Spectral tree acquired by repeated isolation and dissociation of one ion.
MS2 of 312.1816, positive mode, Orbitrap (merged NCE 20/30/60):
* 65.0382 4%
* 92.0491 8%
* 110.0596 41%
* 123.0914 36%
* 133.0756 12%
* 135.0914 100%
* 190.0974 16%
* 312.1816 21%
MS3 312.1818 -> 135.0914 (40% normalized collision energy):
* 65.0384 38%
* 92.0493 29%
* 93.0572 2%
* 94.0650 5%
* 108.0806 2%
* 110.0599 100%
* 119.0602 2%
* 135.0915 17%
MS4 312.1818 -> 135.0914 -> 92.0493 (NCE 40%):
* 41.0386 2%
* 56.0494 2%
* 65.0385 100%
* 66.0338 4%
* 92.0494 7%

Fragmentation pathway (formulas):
C17H22N5O+ -(C9H11N3O)-> C8H11N2+ -(C2H5N)-> C6H6N+
adduct: [M+H]+
formula: C17H21N5O
smiles: CN(C)c1ncccc1CNC(=O)c1ncnc2c1CCCC2
